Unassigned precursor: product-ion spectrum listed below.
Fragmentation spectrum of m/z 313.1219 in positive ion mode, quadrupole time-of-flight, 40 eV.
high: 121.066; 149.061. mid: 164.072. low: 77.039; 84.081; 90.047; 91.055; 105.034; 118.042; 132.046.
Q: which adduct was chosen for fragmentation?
[M+H]+
Going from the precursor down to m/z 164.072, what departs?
C5H11NO2S
Peaks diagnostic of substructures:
91.055 = benzyl/tropylium; 77.039 = phenyl
State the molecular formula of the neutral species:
C14H20N2O4S
What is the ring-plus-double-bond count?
6
Which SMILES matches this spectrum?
COC(=O)c1ccc(CNS(=O)(=O)N2CCCC2C)cc1
